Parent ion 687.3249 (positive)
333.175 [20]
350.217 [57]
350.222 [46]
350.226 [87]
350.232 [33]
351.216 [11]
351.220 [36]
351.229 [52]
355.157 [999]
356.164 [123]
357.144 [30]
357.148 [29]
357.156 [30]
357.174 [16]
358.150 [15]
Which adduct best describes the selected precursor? [2M+Na]+
Monoisotopic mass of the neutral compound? 332.1671
Formula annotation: C17H24N4OS
Peak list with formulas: 355.157 C17H24N4NaOS+
Q: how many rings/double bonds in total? 8
Instrument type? Bruker timsTOF Pro 2
Which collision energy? 20 eV
CCS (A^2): 265.2
